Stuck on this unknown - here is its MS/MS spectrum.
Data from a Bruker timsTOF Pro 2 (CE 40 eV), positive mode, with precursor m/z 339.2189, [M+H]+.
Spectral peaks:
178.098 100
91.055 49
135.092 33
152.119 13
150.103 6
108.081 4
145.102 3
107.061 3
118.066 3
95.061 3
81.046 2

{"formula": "C20H26N4O", "smiles": "O=C(NC(c1ccccc1)C1CCC1)N1CCC(c2c[nH]cn2)CC1", "name": "N-[cyclobutyl(phenyl)methyl]-4-(1H-imidazol-4-yl)piperidine-1-carboxamide"}
